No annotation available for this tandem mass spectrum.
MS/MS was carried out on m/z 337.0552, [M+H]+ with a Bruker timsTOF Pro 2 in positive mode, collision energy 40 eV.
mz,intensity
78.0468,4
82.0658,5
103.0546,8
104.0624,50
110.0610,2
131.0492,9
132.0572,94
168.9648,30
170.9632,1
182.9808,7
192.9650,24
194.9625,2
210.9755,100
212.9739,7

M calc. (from [M+H]+): 337.0552 - 1.0073 = 336.0479 Da
The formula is C15H17BrN2O2 (+1.7 ppm, RDBE 8).
Diagnostic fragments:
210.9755 C9H8BrO+, loss of C6H10N2O
192.9650 C9H6Br+, loss of C6H12N2O2
168.9648 C7H6Br+, loss of C8H12N2O2
132.0572 C9H8O+, loss of C6H10BrN2O
131.0492 C9H7O+, loss of C6H11BrN2O
104.0624 C8H8+, loss of C7H10BrN2O2
103.0546 C8H7+, loss of C7H11BrN2O2
Explained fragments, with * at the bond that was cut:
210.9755 *C(=O)c1cc(Br)ccc1CC
168.9648 *Cc1ccc(Br)cc1*
132.0572 *C(=O)c1cc(*)ccc1CC
131.0492 *C(=O)c1cc(*)ccc1CC
Formula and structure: C15H17BrN2O2; CCc1nc(CNC(=O)c2cc(Br)ccc2CC)co1
